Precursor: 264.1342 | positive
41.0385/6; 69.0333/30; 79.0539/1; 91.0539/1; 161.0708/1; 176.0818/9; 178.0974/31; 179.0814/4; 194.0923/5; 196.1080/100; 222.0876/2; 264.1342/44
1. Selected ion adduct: [M+H]+
2. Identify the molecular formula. C13H17N3O3
3. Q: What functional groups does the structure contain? carboxylic acid, amide, piperidine, pyrazole
4. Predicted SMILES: O=C(O)c1cc(C2CCN(C(=O)C3CC3)CC2)[nH]n1
5. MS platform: Orbitrap ID-X
6. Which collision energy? merged NCE 20/30/60
